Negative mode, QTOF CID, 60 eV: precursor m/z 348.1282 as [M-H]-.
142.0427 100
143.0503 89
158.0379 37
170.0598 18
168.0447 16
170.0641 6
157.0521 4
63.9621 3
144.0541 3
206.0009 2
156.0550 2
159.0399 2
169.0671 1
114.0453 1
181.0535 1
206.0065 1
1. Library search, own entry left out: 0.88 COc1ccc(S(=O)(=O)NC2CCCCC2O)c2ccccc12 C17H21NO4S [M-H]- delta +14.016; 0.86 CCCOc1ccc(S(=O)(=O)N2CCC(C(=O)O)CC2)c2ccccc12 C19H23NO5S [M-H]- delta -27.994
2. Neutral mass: 349.1348
3. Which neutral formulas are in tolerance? C15H24FNO5S (-1.3 ppm), C18H23NO4S (+2.0 ppm), C13H24ClN5O2S (+4.4 ppm), C15H21F2NO6 (+5.1 ppm); 64 CHNOPSFCl formulas within 10 ppm
4. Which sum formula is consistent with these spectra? C18H23NO4S
5. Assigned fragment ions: 143.0503 C10H7O-, 142.0427 C10H6O-, 63.9621 O2S-
6. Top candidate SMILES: CCCOc1ccc2cc(S(=O)(=O)NCC3CCCO3)ccc2c1
